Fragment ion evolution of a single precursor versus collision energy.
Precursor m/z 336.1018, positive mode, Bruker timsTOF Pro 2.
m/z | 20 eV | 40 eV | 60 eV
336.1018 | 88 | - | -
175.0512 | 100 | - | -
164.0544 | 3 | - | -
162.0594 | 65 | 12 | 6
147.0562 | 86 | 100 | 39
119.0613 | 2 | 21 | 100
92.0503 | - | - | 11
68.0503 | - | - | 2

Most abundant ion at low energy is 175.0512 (C9H7N2O2+); at high energy it is 119.0613 (C7H7N2+).
adduct: [M+H]+
fragments: 175.0512 C9H7N2O2+; 162.0594 C6H12NO2S+; 147.0562 C8H7N2O+; 119.0613 C7H7N2+; 92.0503 C6H6N+
formula: C15H17N3O4S
smiles: O=C(Cn1c(=O)[nH]c2ccccc21)N1CC2CCS(=O)(=O)C2C1
